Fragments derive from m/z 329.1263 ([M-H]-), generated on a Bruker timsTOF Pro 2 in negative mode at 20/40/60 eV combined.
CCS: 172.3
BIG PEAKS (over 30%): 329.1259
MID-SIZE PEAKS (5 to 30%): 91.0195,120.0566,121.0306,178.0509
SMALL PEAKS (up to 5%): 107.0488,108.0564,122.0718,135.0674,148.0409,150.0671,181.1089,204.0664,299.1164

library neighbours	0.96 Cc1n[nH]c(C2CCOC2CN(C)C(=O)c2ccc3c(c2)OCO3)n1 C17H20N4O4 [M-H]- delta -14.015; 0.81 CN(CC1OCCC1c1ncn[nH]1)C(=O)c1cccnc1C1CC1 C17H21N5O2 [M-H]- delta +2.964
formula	C16H18N4O4
precursor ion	C16H17N4O4-
groups	amide; benzene ring
smiles	O1CCC(c2ncn[nH]2)C1CN(C)C(=O)c1ccc2c(c1)OCO2
